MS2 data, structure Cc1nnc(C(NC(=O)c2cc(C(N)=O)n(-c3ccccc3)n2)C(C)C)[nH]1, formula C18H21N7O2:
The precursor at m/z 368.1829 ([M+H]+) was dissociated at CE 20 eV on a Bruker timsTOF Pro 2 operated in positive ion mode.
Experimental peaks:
138.1033 : 100 C7H12N3+
214.0617 : 13 C11H8N3O2+
231.0883 : 11 C11H11N4O2+
285.1353 : 3 C15H17N4O2+
368.1836 : 49 C18H22N7O2+
Collision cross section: 197.3
